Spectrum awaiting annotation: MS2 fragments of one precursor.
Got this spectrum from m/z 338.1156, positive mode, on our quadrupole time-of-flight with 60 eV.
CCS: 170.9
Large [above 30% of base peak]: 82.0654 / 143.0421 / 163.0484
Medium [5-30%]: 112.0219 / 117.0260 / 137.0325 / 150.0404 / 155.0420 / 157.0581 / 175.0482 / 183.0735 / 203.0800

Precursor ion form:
[M+H]+
Uncharged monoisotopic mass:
337.1072
Best-matching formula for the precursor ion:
C13H19F3N3O2S+
For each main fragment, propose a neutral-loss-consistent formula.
163.0484 C6H6F3N2+, 112.0219 C5H6NS+, 82.0654 C5H8N+
Composition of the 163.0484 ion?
C6H6F3N2+
Anyone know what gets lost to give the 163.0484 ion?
C7H13NO2S
Formula:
C13H18F3N3O2S
From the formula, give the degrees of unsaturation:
5
Q: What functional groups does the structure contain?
sulfonamide, piperidine, imidazole, trifluoromethyl
Give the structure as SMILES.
C=CCCS(=O)(=O)N1CCC(c2ncc(C(F)(F)F)[nH]2)CC1
